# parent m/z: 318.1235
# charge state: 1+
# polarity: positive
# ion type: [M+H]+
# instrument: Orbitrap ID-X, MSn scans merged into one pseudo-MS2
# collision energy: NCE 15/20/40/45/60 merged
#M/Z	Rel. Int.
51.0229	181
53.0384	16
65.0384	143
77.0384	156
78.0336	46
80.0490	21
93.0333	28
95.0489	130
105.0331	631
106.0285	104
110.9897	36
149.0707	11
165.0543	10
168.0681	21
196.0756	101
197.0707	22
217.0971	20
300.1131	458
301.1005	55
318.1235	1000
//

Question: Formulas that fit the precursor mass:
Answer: C19H15N3O2 (-0.6 ppm), C11H25ClNO5P (+1.1 ppm), C14H16ClN7 (+2.1 ppm), C9H21FN3O6P (+3.2 ppm), C12H12FN9O (+4.2 ppm); 27 CHNOPSFCl formulas within 5 ppm
Question: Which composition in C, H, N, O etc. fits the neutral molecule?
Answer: C19H15N3O2
Question: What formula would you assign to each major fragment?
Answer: 300.1131 C19H14N3O+, 196.0756 C13H10NO+, 106.0285 C6H4NO+, 105.0331 C7H5O+, 77.0384 C6H5+
Question: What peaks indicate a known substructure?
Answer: 105.0331 = benzoyl, 77.0384 = phenyl
Question: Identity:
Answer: N-[4-(benzoylamino)phenyl]nicotinamide
Question: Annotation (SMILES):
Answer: O=C(Nc1ccc(NC(=O)c2cccnc2)cc1)c1ccccc1
